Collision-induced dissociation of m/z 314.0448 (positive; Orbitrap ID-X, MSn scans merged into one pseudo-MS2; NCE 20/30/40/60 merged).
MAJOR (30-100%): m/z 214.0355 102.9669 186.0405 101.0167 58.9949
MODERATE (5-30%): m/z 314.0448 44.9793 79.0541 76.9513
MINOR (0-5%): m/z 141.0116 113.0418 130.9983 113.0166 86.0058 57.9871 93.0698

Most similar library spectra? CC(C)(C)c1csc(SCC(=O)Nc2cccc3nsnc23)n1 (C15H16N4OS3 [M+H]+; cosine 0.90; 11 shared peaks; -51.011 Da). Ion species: [M+H]+. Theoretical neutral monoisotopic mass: 313.0377. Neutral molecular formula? C12H15N3OS3. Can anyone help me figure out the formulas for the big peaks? 214.0355 C9H12NOS2+, 186.0405 C8H12NS2+, 101.0167 C3H5N2S+, 58.9949 C2H3S+, 44.9793 CHS+. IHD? 7. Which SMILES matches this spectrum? CC(C)(C)c1csc(SCC(=O)Nc2nccs2)n1.
